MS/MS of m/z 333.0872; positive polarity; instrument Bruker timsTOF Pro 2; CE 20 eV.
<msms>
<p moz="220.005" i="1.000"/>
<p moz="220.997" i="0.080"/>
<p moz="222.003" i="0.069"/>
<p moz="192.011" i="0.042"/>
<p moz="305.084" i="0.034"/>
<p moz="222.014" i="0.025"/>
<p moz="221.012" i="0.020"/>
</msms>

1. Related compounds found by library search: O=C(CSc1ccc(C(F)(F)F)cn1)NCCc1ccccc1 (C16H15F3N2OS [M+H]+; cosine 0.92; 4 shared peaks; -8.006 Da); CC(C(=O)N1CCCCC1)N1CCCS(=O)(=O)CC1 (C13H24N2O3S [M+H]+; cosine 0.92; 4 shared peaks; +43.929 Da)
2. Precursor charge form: [M+H-NH3]+
3. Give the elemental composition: C14H18F3N3O2S
4. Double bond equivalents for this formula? 6
5. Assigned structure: CC(C)(C)C(NC(=O)CSc1ccc(C(F)(F)F)cn1)C(N)=O
6. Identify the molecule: 3,3-dimethyl-2-(2-{[5-(trifluoromethyl)pyridin-2-yl]sulfanyl}acetamido)butanamide
